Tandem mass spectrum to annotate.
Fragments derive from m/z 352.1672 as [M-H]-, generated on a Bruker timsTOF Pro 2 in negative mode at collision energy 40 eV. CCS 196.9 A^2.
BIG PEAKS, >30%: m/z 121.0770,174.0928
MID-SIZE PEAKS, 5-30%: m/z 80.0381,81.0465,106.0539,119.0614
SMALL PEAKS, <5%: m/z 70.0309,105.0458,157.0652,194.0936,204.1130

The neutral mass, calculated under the [M-H]- assumption, is 352.1672 + 1.0073 = 353.1745 Da.
Of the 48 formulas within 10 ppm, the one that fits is C20H23N3O3 (+1.5 ppm, RDBE 11).
Fragments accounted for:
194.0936 C9H12N3O2-, loss of C11H10O
174.0928 C11H12NO-, loss of C9H10N2O2
121.0770 C7H9N2-, loss of C13H13NO3
119.0614 C7H7N2-, loss of C13H15NO3
106.0539 C6H6N2-, loss of C14H16NO3
81.0465 C4H5N2-, loss of C16H17NO3
80.0381 C4H4N2-, loss of C16H18NO3
Annotated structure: (3RS,4RS)-4-(1-methyl-1H-imidazol-5-yl)-1-[(1s,3s)-3-phenylcyclobutanecarbonyl]pyrrolidine-3-carboxylic acid (C20H23N3O3), Cn1cncc1C1CN(C(=O)C2CC(c3ccccc3)C2)CC1C(=O)O
